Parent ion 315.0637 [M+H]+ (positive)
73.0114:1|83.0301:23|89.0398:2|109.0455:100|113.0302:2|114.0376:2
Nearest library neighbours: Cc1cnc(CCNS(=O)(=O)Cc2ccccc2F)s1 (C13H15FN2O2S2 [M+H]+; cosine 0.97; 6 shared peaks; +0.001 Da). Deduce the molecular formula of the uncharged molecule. C13H15FN2O2S2. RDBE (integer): 7. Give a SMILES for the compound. C(Cc1ncc(C)s1)NS(=O)(=O)Cc1cccc(F)c1. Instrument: Bruker timsTOF Pro 2. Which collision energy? 60 eV. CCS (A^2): 167.2.
